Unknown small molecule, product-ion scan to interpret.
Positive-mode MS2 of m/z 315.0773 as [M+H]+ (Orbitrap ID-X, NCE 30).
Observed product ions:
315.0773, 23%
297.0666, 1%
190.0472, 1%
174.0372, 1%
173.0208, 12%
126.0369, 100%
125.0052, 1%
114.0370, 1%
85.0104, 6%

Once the [M+H]+ adduct is accounted for, M = 315.0773 - 1.0073 = 314.0700 Da.
formula_candidates=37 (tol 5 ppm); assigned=C14H13F3N2OS; error=-0.1 ppm; rdbe=8
Going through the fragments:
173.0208 C8H4F3O+, loss of C6H10N2S
126.0369 C6H8NS+, loss of C8H6F3NO
Explained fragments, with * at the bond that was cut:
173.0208 *C(=O)c1ccc(C(F)(F)F)cc1
126.0369 *CCc1csc(C)n1
Answer: C14H13F3N2OS, Cc1nc(CCNC(=O)c2ccc(C(F)(F)F)cc2)cs1
